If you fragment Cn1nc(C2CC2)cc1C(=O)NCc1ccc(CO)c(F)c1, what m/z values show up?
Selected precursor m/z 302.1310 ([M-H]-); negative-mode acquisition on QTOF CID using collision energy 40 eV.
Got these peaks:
strong (>30%): 150.036
medium (5-30%): 142.030 105.034 121.077 134.042 102.035
weak (<5%): 130.029 77.040 105.037 102.039 150.072
